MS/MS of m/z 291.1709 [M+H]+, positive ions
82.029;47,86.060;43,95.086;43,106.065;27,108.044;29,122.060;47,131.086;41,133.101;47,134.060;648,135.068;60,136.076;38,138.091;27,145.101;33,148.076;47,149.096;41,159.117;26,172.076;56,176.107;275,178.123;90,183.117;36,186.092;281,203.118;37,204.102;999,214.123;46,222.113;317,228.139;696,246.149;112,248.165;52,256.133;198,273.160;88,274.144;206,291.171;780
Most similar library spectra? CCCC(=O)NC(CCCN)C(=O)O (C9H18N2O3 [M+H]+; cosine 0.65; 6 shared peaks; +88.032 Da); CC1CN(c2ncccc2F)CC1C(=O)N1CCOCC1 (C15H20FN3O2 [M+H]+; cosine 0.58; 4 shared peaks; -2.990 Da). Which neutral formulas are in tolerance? C13H23FN2O4 (-1.9 ppm), C16H22N2O3 (+2.0 ppm), C15H27ClO3 (-4.3 ppm); 7 CHNOPSFCl formulas within 5 ppm. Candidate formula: C16H22N2O3. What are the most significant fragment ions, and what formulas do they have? 228.139 C15H18NO+; 204.102 C12H14NO2+; 186.092 C12H12NO+; 176.107 C11H14NO+; 134.060 C8H8NO+. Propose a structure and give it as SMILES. CC(=CC=CC=CCc1cnco1)C(O)C(C)(C)C(N)=O. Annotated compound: Phthoxazolin. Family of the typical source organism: Streptomycetaceae. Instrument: Orbitrap ID-X. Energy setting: NCE 20.
